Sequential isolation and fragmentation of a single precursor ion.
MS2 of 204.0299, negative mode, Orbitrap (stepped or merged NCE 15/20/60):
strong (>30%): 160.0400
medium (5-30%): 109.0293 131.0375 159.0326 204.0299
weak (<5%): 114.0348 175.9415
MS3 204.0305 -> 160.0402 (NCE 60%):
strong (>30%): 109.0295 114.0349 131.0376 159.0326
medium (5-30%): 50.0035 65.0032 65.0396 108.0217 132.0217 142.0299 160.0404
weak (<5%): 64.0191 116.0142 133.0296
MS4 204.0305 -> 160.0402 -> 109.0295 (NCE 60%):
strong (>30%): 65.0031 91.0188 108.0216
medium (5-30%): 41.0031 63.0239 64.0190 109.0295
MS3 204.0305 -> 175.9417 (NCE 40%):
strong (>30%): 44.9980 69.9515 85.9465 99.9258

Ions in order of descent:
C10H6NO4- -(CO2)-> C9H6NO2- -(C3HN)-> C6H5O2-
State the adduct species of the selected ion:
[M-H]-
MolecularFormula:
C10H7NO4
Write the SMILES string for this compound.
N#CC(=Cc1ccc(O)c(O)c1)C(=O)O
What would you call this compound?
AG 30
